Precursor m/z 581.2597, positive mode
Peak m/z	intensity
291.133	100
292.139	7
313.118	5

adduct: [2M+H]+
neutral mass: 290.1267
formula: C15H18N2O4
fragments: 291.133 C15H19N2O4+
rdbe: 8
instrument: Bruker timsTOF Pro 2
collision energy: 20 eV
ccs: 255.5
